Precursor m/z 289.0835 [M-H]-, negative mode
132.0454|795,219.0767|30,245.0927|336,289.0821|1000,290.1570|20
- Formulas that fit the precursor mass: C14H20ClFOS (+0.1 ppm), C14H14N2O5 (+1.7 ppm), C12H16F2N2O2S (+2.5 ppm), C7H12ClFN10 (-3.9 ppm), C9H15ClN6O3 (+4.7 ppm); 43 CHNOPSFCl formulas within 10 ppm
- Empirical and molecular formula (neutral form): C14H14N2O5
- Which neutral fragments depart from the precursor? CO2 (carbon dioxide) to 245.0927
- Moieties: carboxylic acid; amide; pyridine; morpholine; furan
- Which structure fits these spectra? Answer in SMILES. Cc1ccc2oc(C(=O)N3CCOC(C(=O)O)C3)cc2n1
- Instrument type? Bruker timsTOF Pro 2
- Energy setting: 20 eV
- CCS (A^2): 179.1
